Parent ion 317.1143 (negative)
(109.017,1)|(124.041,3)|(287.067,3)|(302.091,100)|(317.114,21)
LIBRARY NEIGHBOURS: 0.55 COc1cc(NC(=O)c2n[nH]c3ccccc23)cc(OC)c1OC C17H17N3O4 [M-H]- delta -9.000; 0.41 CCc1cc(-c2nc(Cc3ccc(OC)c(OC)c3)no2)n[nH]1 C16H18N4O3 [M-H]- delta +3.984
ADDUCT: [M-H]-
CANDIDATE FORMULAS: C16H18N2O5 (0.0 ppm), C16H24ClFOS (-1.5 ppm), C11H19ClN6O3 (+2.7 ppm); 27 CHNOPSFCl formulas within 5 ppm
FORMULA: C16H18N2O5
NEUTRAL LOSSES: CH3 (a methyl radical) to 302.091
SMILES: COc1ccc(CNC(=O)c2cc(=O)c(OC)c[nH]2)cc1OC
INSTRUMENT: Orbitrap ID-X
COLLISION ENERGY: NCE 30%
